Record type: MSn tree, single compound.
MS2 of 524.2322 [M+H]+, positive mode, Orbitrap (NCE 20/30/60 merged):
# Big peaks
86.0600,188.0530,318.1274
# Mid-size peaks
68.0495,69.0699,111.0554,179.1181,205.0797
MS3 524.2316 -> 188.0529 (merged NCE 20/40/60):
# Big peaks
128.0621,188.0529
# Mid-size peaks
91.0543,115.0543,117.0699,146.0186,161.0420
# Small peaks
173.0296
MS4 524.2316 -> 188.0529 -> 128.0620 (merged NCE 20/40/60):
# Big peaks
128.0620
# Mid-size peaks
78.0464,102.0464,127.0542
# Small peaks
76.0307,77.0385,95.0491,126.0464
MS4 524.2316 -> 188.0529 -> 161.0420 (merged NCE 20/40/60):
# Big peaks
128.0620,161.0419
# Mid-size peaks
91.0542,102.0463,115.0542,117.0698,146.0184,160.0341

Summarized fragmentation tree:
C27H34N5O4S+ -(C16H24N4O4)-> C11H10NS+ -(CHN)-> C10H9S+
Predicted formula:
C27H33N5O4S
Compound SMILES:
Cc1ncsc1-c1ccc(CNC(=O)C2CC(O)CN2C(=O)C(NC(=O)C2(C#N)CC2)C(C)(C)C)cc1
